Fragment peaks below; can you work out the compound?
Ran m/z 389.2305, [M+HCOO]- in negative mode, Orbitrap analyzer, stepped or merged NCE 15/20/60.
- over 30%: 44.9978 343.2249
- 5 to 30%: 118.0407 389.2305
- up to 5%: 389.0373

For [M+HCOO]- the neutral molecule weighs 389.2305 - 44.9982 = 344.2323.
Entry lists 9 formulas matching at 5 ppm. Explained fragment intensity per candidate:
C18H28N6O -0.5 ppm, 100%
C18H36N2S2 +0.9 ppm, 90%
C23H30F2 +2.1 ppm, 90%
m/z 118.0407 -> C6H4N3- (from C18H28N6O); no match within C23H30F2.
Taking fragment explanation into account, C18H28N6O ranks highest (-0.5 ppm; RDBE 8).
Interpreting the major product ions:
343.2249 C18H27N6O-, loss of formic acid from the adduct (CH2O2)
118.0407 C6H4N3-, loss of C13H25N3O3
Q: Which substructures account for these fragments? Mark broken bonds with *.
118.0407 *c1nnc2ccccn12
The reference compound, CC1(C)CC(NC(=O)NC(C)c2nnc3ccccn23)CC(C)(C)N1, has the formula C18H28N6O.
